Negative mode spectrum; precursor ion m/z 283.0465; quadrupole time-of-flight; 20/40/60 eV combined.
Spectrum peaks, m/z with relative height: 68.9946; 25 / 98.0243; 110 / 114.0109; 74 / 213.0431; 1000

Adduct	[M-H]-
Formula	C10H12ClF3N2O2
Smiles	OC(C)(CNC(=O)c1cc(Cl)cn1C)C(F)(F)F
